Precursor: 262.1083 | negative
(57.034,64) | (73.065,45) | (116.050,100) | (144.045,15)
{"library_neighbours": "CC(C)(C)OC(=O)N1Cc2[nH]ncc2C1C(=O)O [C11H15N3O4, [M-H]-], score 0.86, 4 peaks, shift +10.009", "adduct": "[M-H]-", "formula": "C14H17NO4", "fragments": "73.065 C4H9O-; 57.034 C3H5O-", "smiles": "CC(C)(C)OC(=O)N1Cc2ccccc2C1C(=O)O", "instrument": "Orbitrap ID-X", "collision_energy": "NCE 60%"}
